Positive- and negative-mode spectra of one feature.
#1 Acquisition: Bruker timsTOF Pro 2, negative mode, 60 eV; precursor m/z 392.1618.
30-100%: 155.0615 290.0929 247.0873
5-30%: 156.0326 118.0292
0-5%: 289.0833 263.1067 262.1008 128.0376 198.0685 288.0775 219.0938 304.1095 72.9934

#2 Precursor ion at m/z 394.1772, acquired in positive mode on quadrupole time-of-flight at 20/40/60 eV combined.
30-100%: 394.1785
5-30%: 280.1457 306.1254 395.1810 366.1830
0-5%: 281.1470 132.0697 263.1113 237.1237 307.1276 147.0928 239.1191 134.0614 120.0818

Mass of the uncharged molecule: 393.1691 from 392.1618 as [M-H]-, 393.1699 from 394.1772 as [M+H]+.
Deduce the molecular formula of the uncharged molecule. C22H23N3O4. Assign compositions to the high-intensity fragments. from the [M-H]- precursor, 290.0929 C17H12N3O2-; 247.0873 C16H11N2O-; 155.0615 C10H7N2-. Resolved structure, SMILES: COc1cccc(-c2cc(NC(=O)C3COCCO3)n(-c3ccc(C)cc3)n2)c1.
